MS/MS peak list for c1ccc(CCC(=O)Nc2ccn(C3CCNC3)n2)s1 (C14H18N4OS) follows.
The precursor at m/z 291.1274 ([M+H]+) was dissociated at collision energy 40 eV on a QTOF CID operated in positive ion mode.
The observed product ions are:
68.050,7(C4H6N+) 70.066,91(C4H8N+) 84.056,83(C3H6N3+) 94.040,6(C4H4N3+) 97.011,100(C5H5S+) 111.027,12(C6H7S+) 120.056,10(C6H6N3+) 124.088,6(C6H10N3+) 137.042,3 153.114,7(C7H13N4+) 170.073,2 204.059,82(C10H10N3S+) 222.070,12(C10H12N3OS+) 273.118,5(C14H17N4S+) 291.127,2(C14H19N4OS+)
CCS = 167.4
